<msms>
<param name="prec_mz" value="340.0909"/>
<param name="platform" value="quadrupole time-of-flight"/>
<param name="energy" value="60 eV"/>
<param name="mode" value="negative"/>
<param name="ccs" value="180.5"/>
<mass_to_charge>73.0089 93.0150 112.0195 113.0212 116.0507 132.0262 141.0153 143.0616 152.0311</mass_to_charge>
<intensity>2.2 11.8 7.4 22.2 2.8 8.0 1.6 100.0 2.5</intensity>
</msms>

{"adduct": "[M-H]-", "formula": "C18H13F2N3O2", "groups": "amide, benzene ring, pyridine, aryl fluoride", "smiles": "O=C(CNC(=O)c1ccc(F)c(F)c1)Nc1ccc2ncccc2c1", "name": "2-[(3,4-difluorophenyl)formamido]-N-(quinolin-6-yl)acetamide"}
